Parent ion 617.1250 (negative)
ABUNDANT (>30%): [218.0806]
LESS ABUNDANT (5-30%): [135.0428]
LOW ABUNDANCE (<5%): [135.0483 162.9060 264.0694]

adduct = [2M-H]-
formula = C14H15NO5S
smiles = O=C(NC1(C(=O)O)CCSC1)c1cccc2c1OCCO2
instrument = Bruker timsTOF Pro 2
collision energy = 60 eV
ccs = 228.6
